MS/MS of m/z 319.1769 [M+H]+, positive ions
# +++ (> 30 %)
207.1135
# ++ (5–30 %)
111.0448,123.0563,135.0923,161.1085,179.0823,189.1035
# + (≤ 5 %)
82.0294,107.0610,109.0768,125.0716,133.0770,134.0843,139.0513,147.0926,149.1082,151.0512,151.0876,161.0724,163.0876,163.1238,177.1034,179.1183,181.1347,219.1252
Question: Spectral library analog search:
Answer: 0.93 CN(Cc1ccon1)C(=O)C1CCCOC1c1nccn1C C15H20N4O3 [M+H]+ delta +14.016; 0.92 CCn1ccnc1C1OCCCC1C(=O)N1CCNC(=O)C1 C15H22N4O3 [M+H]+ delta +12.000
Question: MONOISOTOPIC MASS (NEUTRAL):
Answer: 318.1692
Question: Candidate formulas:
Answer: C16H22N4O3 (+1.4 ppm), C16H30O2S2 (+2.8 ppm), C16H25ClF2N2 (+6.9 ppm); 24 CHNOPSFCl formulas within 10 ppm
Question: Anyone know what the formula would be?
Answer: C16H22N4O3
Question: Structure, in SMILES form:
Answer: CN(Cc1ccon1)C(=O)C1CCCOC1c1nccn1CC
Question: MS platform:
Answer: Bruker timsTOF Pro 2
Question: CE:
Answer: 40 eV
Question: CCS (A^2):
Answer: 168.1
